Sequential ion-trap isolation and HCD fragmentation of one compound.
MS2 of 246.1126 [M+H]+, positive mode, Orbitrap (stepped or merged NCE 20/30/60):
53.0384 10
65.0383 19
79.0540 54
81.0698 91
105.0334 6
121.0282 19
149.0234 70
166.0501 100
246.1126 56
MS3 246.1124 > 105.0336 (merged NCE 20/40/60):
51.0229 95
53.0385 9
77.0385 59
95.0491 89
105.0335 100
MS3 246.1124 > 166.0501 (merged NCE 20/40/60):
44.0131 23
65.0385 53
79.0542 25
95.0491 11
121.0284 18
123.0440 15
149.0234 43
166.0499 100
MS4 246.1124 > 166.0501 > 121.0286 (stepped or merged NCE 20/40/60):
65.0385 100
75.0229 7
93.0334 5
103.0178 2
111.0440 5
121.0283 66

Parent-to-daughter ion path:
C14H16NO3+ -(C7H11NO2)-> C7H5O+
C14H16NO3+ -(C6H8)-> C8H8NO3+ -(CH3NO)-> C7H5O2+
Formula: C14H15NO3
Smiles: O=C(O)c1cccc(C(=O)NC2CC=CCC2)c1
